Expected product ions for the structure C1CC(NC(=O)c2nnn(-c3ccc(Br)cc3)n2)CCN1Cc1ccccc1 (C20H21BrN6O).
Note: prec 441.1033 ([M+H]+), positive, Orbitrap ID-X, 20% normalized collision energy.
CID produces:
**Intense** 217.1336 [C13H17N2O+]
**Moderate** 91.0542 [C7H7+]; 413.0970; 441.1031 [C20H22BrN6O+]
**Faint** 111.0915 [C6H11N2+]; 174.1278 [C12H16N+]; 196.9708
